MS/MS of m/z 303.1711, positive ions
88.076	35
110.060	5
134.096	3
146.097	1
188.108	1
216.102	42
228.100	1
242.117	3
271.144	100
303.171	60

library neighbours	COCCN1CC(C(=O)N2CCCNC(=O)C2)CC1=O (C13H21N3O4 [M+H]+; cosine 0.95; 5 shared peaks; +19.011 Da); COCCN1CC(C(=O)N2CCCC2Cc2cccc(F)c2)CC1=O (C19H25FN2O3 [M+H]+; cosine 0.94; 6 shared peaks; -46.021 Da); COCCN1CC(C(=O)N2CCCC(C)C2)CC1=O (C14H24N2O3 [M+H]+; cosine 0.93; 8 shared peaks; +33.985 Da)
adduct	[M+H]+
candidate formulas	C9H24ClFN6O2 (+1.6 ppm), C17H22N2O3 (+2.6 ppm), C10H19FN8O2 (+7.7 ppm); 21 CHNOPSFCl formulas within 10 ppm
formula	C17H22N2O3
smiles	COCCN1CC(C(=O)N2CCc3ccccc3C2)CC1=O
name	1-(2-methoxyethyl)-4-(1,2,3,4-tetrahydroisoquinoline-2-carbonyl)pyrrolidin-2-one
instrument	Bruker timsTOF Pro 2
collision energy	20 eV
ccs	172.7
